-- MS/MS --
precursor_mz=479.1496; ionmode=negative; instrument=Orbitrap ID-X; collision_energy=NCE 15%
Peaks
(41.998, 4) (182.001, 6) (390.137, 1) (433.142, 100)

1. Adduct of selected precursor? [M+HCOO]-
2. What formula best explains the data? C21H24ClFN4O3
3. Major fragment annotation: 182.001 C8H5ClNO2-, 41.998 CNO-
4. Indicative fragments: 41.998 = cyanate
5. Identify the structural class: Benzene and substituted derivatives / N-phenylureas
6. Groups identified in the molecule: amide, tertiary amine, urea, benzene ring, piperazine, aryl fluoride, aryl chloride
7. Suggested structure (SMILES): C(Oc1ccc(Cl)cc1NC(N)=O)C(=O)N1CCN(Cc2ccc(F)cc2)CC1C
